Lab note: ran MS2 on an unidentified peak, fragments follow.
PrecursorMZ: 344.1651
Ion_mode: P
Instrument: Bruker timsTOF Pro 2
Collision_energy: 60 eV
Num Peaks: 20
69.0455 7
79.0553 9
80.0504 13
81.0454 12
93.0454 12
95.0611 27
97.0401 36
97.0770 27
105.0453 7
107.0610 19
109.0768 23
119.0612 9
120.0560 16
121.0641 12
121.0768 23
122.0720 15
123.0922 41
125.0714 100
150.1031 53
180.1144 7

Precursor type [M+H]+; M(neutral) = 344.1651 - 1.0073 = 343.1578 Da.
Of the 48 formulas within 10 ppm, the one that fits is C15H25N3O4S (+3.6 ppm, RDBE 5).
Main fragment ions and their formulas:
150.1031 C8H12N3+, loss of C7H14O4S
125.0714 C6H9N2O+, loss of C9H17NO3S
123.0922 C7H11N2+, loss of C8H15NO4S
97.0401 C4H5N2O+, loss of C11H21NO3S
95.0611 C5H7N2+, loss of C10H19NO4S
Answer: 2-(1-ethyl-1H-pyrazol-4-yl)-4-[(oxan-4-yl)methanesulfonyl]morpholine; C15H25N3O4S; CCn1cc(C2CN(S(=O)(=O)CC3CCOCC3)CCO2)cn1
The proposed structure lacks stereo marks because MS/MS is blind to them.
